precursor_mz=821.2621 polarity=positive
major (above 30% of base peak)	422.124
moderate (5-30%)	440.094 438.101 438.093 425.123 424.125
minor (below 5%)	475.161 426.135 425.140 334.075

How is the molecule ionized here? [2M+Na]+. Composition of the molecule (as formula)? C21H22ClN3O3. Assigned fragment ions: 422.124 C21H22ClN3NaO3+. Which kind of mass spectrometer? Bruker timsTOF Pro 2. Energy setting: stepped 20/40/60 eV. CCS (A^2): 274.5.
